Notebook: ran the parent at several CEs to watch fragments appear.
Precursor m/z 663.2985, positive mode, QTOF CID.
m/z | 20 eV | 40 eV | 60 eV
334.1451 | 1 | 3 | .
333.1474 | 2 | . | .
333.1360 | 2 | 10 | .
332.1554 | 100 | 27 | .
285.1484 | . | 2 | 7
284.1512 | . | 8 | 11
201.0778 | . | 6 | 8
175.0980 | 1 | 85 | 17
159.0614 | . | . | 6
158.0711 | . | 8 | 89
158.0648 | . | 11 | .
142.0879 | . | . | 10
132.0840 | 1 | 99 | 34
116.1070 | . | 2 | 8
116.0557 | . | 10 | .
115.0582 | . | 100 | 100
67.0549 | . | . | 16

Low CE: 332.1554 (C16H22N5OS+) most intense. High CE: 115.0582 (C6H11S+) most intense.
Question: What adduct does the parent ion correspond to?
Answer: [2M+H]+
Question: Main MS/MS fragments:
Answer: 332.1554 C16H22N5OS+; 284.1512 C15H18N5O+; 175.0980 C9H11N4+; 158.0711 C9H8N3+; 158.0648 C7H12NOS+; 132.0840 C6H14NS+; 115.0582 C6H11S+; 67.0549 C5H7+
Question: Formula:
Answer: C16H21N5OS
Question: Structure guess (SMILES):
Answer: C1CC(NC(=O)NCc2cccc(-n3cncn3)c2)C(SC)C1
